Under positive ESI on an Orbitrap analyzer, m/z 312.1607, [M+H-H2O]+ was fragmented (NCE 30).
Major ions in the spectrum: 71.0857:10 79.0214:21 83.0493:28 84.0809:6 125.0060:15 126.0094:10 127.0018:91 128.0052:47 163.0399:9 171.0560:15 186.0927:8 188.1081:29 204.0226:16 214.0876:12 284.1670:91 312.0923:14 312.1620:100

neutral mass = 329.1627
formula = C19H23NO4
fragments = 284.1670 C18H22NO2+; 188.1081 C12H14NO+; 83.0493 C5H7O+
name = 3,3-dimethyl-5-oxo-5-(6,7,8,9-tetrahydrodibenzo[b,d]furan-2-ylamino)pentanoic acid
smiles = CC(C)(CC(=O)O)CC(=O)Nc1ccc2oc3c(c2c1)CCCC3
